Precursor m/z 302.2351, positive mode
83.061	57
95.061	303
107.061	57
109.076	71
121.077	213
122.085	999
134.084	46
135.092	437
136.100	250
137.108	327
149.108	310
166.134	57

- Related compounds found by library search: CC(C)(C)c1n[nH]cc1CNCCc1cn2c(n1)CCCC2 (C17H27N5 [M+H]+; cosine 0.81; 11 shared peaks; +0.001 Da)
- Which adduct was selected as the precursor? [M+H]+
- Which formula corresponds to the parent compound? C17H27N5
- Main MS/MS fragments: 137.108 C8H13N2+; 135.092 C8H11N2+; 122.085 C7H10N2+
- Which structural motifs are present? secondary amine, imidazole, pyrazole
- SMILES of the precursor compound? n1c(C)cn2c1C(CNCc1c[nH]nc1C(C)(C)C)CCC2
- Compound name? [(3-tert-butyl-1H-pyrazol-4-yl)methyl]({2-methyl-5H,6H,7H,8H-imidazo[1,2-a]pyridin-8-yl}methyl)amine
- Which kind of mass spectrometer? Bruker timsTOF Pro 2
- Collision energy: 60 eV
- CCS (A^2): 176.5
